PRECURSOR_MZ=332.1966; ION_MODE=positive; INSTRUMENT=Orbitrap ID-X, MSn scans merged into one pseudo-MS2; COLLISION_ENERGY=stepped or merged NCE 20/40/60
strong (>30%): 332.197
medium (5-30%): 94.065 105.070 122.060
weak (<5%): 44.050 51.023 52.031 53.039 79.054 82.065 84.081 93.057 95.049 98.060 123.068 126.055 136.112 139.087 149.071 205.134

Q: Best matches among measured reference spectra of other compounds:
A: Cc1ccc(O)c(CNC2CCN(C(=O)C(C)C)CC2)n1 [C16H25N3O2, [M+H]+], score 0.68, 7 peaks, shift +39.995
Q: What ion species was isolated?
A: [M+H]+
Q: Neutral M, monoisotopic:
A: 331.1896
Q: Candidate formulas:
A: C18H25N3O3 (-0.8 ppm), C9H27FN7O3P (-1.1 ppm), C11H22FN9O2 (+3.8 ppm); 14 CHNOPSFCl formulas within 5 ppm
Q: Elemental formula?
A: C18H25N3O3
Q: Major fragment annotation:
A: 139.087 C7H11N2O+, 122.060 C7H8NO+, 105.070 C8H9+, 94.065 C6H8N+, 53.039 C4H5+
Q: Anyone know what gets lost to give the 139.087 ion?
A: C11H15NO2
Q: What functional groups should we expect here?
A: lactam; tertiary amine; pyridine; piperidine; morpholine; pyrrolidine
Q: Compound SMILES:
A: CN1CC2(CC3CCC(C2)N3Cc2ccn(C)c(=O)c2)OCC1=O
